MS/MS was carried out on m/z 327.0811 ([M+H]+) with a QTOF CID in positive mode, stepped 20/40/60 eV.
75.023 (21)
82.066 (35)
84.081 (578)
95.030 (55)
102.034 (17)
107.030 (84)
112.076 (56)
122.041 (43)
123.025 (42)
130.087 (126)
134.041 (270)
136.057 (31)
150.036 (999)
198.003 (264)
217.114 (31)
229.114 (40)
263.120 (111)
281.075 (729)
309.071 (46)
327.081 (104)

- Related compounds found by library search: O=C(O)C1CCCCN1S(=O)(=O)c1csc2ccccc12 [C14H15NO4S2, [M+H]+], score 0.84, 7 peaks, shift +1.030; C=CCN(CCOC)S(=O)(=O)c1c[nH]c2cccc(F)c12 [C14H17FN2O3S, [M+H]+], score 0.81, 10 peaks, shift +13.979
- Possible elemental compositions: C14H15FN2O4S (+0.5 ppm), C13H18F3O2PS (+6.4 ppm), C9H13ClF2N6O3 (+10.0 ppm); 86 CHNOPSFCl formulas within 10 ppm
- Which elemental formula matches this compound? C14H15FN2O4S
- Give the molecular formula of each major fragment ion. 281.075 C13H14FN2O2S+; 198.003 C8H5FNO2S+; 134.041 C8H5FN+; 130.087 C6H12NO2+; 84.081 C5H10N+
- What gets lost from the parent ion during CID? CH2O2 (formic acid (or H2O + CO)) to 281.075
- Top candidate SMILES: N1(S(=O)(=O)c2c[nH]c3cccc(F)c23)CCC(C)(C(=O)O)C1
- Proposed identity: 1-[(4-fluoro-1H-indol-3-yl)sulfonyl]-3-methylpyrrolidine-3-carboxylic acid
